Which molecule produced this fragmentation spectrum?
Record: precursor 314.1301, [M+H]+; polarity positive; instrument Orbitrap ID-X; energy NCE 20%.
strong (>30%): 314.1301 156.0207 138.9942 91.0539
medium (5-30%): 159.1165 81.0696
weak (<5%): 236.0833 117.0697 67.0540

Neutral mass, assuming [M+H]+: 314.1301 - 1.0073 = 313.1228 Da.
Mass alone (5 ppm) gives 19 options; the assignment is C19H20ClNO, error -1.7 ppm, RDBE 10.
Working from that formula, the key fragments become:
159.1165 C12H15+, loss of C7H6ClNO
156.0207 C7H7ClNO+, loss of C12H14
138.9942 C7H4ClO+, loss of C12H17N
117.0697 C9H9+, loss of C10H12ClNO
91.0539 C7H7+, loss of C12H14ClNO
81.0696 C6H9+, loss of C13H12ClNO
67.0540 C5H7+, loss of C14H14ClNO
So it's O=C(NCC1(c2ccccc2)CCCC1)c1ccc(Cl)cc1, which fits C19H20ClNO.
